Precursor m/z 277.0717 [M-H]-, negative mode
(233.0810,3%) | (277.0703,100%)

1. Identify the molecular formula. C14H14O6
2. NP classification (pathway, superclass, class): Shikimates and Phenylpropanoids > Coumarins
3. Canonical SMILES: CC12CC(O)C(O)C=C1c1cc(O)cc(O)c1C(=O)O2
4. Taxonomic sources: Alternaria alternata
5. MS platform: Orbitrap ID-X
6. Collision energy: NCE 20
